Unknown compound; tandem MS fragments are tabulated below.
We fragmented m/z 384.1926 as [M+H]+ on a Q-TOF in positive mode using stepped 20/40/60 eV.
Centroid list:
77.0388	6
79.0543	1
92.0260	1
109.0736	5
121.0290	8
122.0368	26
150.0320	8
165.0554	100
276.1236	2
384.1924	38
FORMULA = C21H25N3O4
SMILES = COc1cccc(C(=O)N2CCC(C(=O)Nc3cc(C)ccn3)CC2)c1OC
